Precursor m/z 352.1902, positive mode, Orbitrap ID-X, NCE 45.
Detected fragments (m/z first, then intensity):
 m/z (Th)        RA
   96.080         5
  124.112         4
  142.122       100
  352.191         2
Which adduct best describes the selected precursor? [M]+. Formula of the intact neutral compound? C22H26NO3+. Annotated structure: C[N+]12CCC(CC1)C(OC(=O)C(O)(c1ccccc1)c1ccccc1)C2.
